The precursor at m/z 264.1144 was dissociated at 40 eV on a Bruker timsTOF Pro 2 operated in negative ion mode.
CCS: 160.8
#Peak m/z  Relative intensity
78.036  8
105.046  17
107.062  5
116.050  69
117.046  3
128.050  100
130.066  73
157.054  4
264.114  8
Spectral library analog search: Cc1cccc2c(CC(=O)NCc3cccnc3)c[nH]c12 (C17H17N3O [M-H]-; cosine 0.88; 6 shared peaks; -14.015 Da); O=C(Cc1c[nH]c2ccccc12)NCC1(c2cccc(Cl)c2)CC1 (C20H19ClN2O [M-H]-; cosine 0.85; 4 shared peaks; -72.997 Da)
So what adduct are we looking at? [M-H]-
Monoisotopic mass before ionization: 265.1215
What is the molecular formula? C16H15N3O
Which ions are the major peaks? 130.066 C9H8N-, 128.050 C9H6N-, 116.050 C8H6N-, 105.046 C6H5N2-, 78.036 C5H4N-
Functional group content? amide; benzene ring; pyridine; indole
Candidate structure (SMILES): c1ccnc(CNC(=O)Cc2c[nH]c3ccccc23)c1
